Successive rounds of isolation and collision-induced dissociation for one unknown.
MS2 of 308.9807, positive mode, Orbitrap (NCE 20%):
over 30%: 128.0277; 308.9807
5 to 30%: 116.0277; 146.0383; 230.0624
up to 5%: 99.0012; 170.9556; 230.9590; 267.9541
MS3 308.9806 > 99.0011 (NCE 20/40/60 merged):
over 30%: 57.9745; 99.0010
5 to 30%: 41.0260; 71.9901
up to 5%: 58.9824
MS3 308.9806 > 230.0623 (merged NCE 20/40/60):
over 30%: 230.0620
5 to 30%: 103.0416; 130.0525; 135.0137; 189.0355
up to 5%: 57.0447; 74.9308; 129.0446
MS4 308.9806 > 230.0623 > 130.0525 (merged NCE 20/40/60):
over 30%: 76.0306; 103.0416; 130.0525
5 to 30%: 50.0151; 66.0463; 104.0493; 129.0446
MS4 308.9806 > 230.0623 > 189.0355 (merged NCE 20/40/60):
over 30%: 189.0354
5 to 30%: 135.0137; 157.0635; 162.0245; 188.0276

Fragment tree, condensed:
C11H10BrN4S+ -(C8H7BrN2)-> C3H3N2S+
C11H10BrN4S+ -(Br)-> C11H10N4S+ -(C2H3N)-> C9H7N3S+
Ion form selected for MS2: [M+H]+. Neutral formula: C11H9BrN4S. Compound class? Organosulfur compounds > Thioethers > Aryl thioethers. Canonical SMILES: Cc1nnc2n1N=C(c1ccc(Br)cc1)CS2.
